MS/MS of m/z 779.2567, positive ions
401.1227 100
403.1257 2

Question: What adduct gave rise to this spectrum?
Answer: [2M+Na]+
Question: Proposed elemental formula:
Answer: C20H18N4O4
Question: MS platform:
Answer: Bruker timsTOF Pro 2
Question: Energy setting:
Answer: 20/40/60 eV combined
Question: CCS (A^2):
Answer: 244.8
